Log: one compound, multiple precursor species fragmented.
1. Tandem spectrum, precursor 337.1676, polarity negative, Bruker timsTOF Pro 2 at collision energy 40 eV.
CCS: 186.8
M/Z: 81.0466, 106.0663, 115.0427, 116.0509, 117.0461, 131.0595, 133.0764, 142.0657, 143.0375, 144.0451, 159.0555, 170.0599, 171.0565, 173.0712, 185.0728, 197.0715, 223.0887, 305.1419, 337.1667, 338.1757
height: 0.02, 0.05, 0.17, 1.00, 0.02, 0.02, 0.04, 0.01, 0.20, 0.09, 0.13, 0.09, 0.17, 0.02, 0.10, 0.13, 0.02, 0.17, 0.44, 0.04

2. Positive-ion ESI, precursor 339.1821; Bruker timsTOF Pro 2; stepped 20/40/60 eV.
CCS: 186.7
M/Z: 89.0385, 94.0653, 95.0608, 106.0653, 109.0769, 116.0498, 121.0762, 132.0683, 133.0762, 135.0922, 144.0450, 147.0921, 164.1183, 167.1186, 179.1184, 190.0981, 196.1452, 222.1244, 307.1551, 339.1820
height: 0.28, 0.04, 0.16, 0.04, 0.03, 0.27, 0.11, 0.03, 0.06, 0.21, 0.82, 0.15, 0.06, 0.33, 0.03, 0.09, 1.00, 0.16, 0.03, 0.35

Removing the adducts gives 338.1749 from 337.1676 as [M-H]-, 338.1748 from 339.1821 as [M+H]+.
Question: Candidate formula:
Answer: C19H22N4O2
Question: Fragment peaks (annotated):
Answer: from the [M+H]+ precursor, 196.1452 C10H18N3O+, 167.1186 C9H15N2O+, 144.0450 C9H6NO+, 135.0922 C8H11N2+, 116.0498 C8H6N+
Question: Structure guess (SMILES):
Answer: COCC1CN(C(=O)c2cc3ccccc3[nH]2)CC1c1cnn(C)c1
